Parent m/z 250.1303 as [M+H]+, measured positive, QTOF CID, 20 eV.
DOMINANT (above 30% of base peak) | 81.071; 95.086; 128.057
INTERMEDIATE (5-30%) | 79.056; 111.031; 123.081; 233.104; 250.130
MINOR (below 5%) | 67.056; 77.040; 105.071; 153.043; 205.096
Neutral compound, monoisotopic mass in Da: 249.1226
What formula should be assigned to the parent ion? C11H16N5O2+
Product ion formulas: 128.057 C3H6N5O+, 95.086 C7H11+, 81.071 C6H9+
Formula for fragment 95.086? C7H11+
Lost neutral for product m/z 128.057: C8H10O
Formula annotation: C11H15N5O2
Equivalents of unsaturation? 7
Please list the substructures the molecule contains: amide
Tentative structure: NC(=O)c1[nH]nnc1NC(=O)CC1C=CCCC1
